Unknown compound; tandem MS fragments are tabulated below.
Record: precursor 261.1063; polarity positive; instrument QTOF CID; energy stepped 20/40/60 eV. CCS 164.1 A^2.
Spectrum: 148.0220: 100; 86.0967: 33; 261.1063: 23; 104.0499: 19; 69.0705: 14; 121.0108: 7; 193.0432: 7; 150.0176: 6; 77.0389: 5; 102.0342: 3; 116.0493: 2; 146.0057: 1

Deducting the [M+H]+ adduct from the precursor gives 261.1063 - 1.0073 = 260.0990 Da.
Taking C14H16N2OS from the 24 candidates at 10 ppm (+2.7 ppm error, RDBE 8).
The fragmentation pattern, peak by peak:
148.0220 C8H6NS+, loss of C6H11NO
121.0108 C7H5S+, loss of C7H12N2O
104.0499 C7H6N+, loss of C7H11NOS
86.0967 C5H12N+, loss of C9H5NOS
69.0705 C5H9+, loss of C9H8N2OS
Substructure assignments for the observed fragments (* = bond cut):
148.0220 *CSc1cccc(C#N)c1
121.0108 *CSc1cccc(*)c1
104.0499 *c1cccc(C#N)c1
86.0967 *NCC1CCC1
Answer: 2-[(3-cyanophenyl)sulfanyl]-N-(cyclobutylmethyl)acetamide; C14H16N2OS; C1CCC1CNC(=O)CSc1cccc(C#N)c1
